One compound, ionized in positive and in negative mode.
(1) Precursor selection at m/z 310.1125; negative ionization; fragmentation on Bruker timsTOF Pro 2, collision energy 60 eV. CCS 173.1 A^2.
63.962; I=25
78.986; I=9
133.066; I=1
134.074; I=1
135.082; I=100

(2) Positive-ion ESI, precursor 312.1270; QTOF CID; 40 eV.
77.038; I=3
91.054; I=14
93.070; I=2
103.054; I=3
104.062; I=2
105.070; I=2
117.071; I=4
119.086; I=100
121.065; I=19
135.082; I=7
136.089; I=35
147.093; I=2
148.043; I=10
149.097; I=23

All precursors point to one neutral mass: 311.1198 from 310.1125 as [M-H]-; 311.1197 from 312.1270 as [M+H]+.
1. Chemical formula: C15H21NO4S
2. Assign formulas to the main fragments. from the [M-H]- precursor, 135.082 C9H11O-; 78.986 CH3O2S-; 63.962 O2S-
3. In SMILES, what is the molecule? Cc1cc(C)c(OCC(=O)NC2CCS(=O)(=O)C2)c(C)c1
4. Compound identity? N-(1,1-dioxo-1lambda6-thiolan-3-yl)-2-(2,4,6-trimethylphenoxy)acetamide
